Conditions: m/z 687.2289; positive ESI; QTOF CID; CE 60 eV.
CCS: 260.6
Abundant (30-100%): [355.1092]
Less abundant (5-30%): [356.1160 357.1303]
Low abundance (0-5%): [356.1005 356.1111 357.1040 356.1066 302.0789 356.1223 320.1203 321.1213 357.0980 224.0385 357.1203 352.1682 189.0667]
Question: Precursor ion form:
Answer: [2M+Na]+
Question: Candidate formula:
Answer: C17H20N2O3S
Question: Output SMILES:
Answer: CCOC(=O)c1nc(-c2ccccc2)oc1CN1CCSCC1
